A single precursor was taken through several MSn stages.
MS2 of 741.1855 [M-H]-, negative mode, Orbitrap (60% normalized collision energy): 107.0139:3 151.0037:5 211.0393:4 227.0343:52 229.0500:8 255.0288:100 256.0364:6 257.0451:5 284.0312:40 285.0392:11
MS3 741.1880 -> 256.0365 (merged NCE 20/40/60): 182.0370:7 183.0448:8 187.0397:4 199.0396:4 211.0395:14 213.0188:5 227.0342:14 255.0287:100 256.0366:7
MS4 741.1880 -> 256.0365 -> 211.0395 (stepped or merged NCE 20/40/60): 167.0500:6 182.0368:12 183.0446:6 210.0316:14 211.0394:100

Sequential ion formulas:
C32H37O20- -(C18H29O15)-> C14H8O5- -(CHO2)-> C13H7O3-
Formula: C32H38O20
What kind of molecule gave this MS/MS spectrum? Flavonoid glycosides
Annotation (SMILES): O=c1c(OC2OC(CO)C(O)C(OC3OC(CO)C(O)C(O)C3OC3OCC(O)C(O)C3O)C2O)c(-c2ccc(O)cc2)oc2cc(O)cc(O)c12
